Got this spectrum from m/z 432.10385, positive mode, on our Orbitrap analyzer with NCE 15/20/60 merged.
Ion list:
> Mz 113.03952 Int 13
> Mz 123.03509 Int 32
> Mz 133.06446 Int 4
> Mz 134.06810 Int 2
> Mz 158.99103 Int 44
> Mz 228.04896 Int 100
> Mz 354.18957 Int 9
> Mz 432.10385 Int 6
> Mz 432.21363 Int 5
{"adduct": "[M+H]+", "formula": "C20H18FN3O5S", "smiles": "CN1C(=O)c2cccc(NC(=O)C3CCCN3S(=O)(=O)c3ccc(F)cc3)c2C1=O"}
